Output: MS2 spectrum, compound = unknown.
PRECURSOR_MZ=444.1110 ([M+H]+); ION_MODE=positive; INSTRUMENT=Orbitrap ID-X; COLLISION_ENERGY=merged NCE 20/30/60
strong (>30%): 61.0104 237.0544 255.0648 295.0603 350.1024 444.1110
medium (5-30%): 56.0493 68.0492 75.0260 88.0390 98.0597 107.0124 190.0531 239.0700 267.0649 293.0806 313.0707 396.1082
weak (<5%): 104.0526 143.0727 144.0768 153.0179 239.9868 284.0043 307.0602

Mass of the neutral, [M+H]+ basis: 444.1110 - 1.0073 = 443.1037 Da
Filtering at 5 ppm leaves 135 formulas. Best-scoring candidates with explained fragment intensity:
C22H21NO7S -0.3 ppm, 99%
C13H23FN5O7PS -0.6 ppm, 99%
C17H18N9O2PS -1.0 ppm, 99%
Coverage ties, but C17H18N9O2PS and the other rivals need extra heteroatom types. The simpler C22H21NO7S is right (-0.3 ppm; RDBE 13).
MS2 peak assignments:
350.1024 C20H16NO5+, loss of C2H6O2S
295.0603 C17H11O5+, loss of C5H11NO2S
255.0648 C15H11O4+, loss of C7H11NO3S
237.0544 C15H9O3+, loss of C7H13NO4S
61.0104 C2H5S+, loss of C20H17NO7
What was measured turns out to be CSCCC(NC(=O)COc1cc(O)c2c(=O)cc(-c3ccccc3)oc2c1)C(=O)O, i.e. C22H21NO7S.
